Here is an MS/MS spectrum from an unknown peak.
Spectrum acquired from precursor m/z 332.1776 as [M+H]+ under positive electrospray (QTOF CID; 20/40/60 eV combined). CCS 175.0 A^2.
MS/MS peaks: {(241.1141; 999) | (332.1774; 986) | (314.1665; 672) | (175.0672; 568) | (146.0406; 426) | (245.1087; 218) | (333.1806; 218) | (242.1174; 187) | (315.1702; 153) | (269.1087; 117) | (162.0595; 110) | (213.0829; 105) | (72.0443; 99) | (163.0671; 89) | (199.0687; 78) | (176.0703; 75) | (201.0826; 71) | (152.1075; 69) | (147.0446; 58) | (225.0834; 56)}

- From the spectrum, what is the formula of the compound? C18H22FN3O2
- Connectivity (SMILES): CN(C)C(=O)CC1(O)CCCN(c2nccc3ccc(F)cc23)C1
